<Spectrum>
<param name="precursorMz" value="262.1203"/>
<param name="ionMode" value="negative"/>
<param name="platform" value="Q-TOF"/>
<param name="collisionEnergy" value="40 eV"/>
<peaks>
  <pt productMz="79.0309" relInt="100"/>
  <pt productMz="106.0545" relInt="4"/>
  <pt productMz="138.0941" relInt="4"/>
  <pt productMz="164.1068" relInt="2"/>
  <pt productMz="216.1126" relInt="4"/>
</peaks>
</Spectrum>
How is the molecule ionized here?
[M-H]-
Monoisotopic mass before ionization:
263.1270
Which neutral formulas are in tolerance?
C13H17N3O3 (+2.2 ppm), C11H19F2N3S (+3.0 ppm), C11H22NO4P (-4.1 ppm), C8H18ClN7O (+5.5 ppm), C11H14FN7 (-7.2 ppm); 11 CHNOPSFCl formulas within 10 ppm
Proposed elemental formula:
C13H17N3O3
Main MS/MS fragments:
138.0941 C8H12NO-; 79.0309 C4H3N2-
Name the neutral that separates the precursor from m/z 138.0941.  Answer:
C5H4N2O2
Compound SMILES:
O=C(O)CCC1CCCN(C(=O)c2ccnnc2)C1
